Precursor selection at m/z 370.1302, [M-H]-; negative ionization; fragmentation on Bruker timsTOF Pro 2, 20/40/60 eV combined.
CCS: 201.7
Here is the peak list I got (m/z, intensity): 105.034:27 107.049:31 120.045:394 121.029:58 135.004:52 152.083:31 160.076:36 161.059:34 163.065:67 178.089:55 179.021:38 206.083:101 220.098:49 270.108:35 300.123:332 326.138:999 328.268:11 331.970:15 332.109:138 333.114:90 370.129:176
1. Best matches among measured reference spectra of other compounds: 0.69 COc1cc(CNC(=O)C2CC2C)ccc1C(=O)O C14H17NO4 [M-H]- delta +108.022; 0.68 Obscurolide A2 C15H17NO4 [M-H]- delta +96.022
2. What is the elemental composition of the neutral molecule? C20H21NO6
3. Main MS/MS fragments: 326.138 C19H20NO4-; 300.123 C17H18NO4-; 163.065 C9H9NO2-; 121.029 C7H5O2-; 120.045 C7H6NO-
4. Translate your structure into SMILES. COc1ccc(CNC(=O)CCc2ccc3c(c2)OCCO3)cc1C(=O)O
5. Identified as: 5-{[3-(2,3-dihydro-1,4-benzodioxin-6-yl)propanamido]methyl}-2-methoxybenzoic acid
